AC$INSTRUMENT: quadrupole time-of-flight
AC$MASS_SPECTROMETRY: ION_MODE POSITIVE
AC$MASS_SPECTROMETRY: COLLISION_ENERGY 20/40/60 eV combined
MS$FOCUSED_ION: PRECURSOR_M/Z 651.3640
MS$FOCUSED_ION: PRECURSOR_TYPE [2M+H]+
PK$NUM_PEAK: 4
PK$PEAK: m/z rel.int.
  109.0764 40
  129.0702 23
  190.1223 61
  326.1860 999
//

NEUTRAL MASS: 325.1790
FORMULA: C19H23N3O2
SMILES: Cc1n[nH]c(C)c1CC(=O)N1CCOC2(CCc3ccccc32)C1
